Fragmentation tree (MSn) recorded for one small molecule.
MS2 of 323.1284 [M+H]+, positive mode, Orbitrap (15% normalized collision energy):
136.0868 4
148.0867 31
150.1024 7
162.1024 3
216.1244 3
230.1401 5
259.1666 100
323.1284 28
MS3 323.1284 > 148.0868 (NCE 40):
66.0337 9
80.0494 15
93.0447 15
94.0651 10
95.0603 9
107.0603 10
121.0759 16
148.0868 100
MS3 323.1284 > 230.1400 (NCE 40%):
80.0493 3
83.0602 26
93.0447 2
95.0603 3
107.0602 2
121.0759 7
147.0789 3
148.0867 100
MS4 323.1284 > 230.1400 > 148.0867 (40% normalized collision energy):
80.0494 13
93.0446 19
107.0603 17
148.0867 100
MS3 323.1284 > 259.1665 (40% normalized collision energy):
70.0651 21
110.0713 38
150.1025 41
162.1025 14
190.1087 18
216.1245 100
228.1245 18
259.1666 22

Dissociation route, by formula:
C13H19N6O2S+ -(C5H9N3O2S)-> C8H10N3+
Question: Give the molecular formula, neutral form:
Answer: C13H18N6O2S
Question: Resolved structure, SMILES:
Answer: Cc1ccc(N2CC(N(C)S(=O)(=O)c3nccn3C)C2)nn1
Question: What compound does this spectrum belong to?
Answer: N,1-dimethyl-N-[1-(6-methylpyridazin-3-yl)azetidin-3-yl]-1H-imidazole-2-sulfonamide
